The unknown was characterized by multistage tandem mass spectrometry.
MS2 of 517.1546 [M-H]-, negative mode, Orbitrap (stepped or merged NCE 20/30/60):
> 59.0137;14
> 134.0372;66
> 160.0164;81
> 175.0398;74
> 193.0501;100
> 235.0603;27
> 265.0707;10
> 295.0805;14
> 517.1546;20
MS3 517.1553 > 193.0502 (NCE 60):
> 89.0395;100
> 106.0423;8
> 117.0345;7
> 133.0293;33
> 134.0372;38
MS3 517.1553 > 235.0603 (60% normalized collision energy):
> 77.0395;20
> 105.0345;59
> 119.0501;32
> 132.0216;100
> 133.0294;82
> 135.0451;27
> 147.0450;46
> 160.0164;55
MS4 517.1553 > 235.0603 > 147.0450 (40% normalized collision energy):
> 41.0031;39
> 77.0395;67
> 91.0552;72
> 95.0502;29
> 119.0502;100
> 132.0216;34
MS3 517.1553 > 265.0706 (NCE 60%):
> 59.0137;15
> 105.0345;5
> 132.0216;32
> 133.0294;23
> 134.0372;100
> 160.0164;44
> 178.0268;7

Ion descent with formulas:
C22H29O14- -(C12H20O10)-> C10H9O4-
C22H29O14- -(C10H18O9)-> C12H11O5- -(C3H4O3)-> C9H7O2-
C22H29O14- -(C9H16O8)-> C13H13O6-
1. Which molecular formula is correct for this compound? C22H30O14
2. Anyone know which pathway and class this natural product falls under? Shikimates and Phenylpropanoids; Phenylpropanoids (C6-C3); Cinnamic acids and derivatives
3. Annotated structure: COc1cc(C=CC(=O)OCC2OC(OC3(CO)OC(CO)C(O)C3O)C(O)C(O)C2O)ccc1O
4. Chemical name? Arillatose B
